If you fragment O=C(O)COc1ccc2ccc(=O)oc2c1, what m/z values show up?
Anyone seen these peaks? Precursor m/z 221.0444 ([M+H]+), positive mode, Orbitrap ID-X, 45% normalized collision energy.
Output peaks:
strong (>30%): 91.054 107.049 119.049 [C8H7O+] 134.036 [C8H6O2+] 162.031 [C9H6O3+] 163.039 [C9H7O3+]
medium (5-30%): 147.043 [C9H7O2+] 221.044 [C11H9O5+]
